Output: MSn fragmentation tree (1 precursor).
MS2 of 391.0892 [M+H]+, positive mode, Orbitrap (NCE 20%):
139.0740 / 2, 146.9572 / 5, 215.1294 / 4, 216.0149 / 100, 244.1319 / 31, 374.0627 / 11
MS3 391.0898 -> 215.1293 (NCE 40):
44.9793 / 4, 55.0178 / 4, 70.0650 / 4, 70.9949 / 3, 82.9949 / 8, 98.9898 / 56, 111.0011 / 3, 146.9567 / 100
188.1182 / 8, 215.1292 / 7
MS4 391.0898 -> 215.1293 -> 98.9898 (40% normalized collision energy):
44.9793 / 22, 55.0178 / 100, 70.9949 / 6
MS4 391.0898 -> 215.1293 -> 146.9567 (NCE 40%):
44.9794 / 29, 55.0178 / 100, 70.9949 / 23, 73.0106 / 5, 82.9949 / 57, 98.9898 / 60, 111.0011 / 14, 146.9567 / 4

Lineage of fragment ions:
C17H19N4O3S2+ -(C5H4O3S2)-> C12H15N4+
Neutral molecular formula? C17H18N4O3S2
Q: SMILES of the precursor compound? NCc1ccc(-c2noc(C3CCCN3S(=O)(=O)c3cccs3)n2)cc1
